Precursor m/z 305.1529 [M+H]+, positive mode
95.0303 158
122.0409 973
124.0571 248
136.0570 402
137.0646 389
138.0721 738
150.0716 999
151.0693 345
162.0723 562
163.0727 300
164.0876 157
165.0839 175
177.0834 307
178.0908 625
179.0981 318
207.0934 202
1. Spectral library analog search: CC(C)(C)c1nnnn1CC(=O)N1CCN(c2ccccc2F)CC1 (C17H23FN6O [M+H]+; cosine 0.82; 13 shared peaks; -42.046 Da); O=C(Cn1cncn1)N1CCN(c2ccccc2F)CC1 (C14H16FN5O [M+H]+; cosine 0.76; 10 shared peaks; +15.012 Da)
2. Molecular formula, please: C14H17FN6O
3. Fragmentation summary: 150.0716 C9H9FN+; 138.0721 C8H9FN+; 122.0409 C7H5FN+
4. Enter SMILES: Cc1nnnn1CC(=O)N1CCN(c2ccc(F)cc2)CC1
5. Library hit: 1-[4-(4-fluorophenyl)piperazin-1-yl]-2-(5-methyl-1H-1,2,3,4-tetrazol-1-yl)ethan-1-one
6. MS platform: Bruker timsTOF Pro 2
7. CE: 40 eV
8. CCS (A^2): 165.8
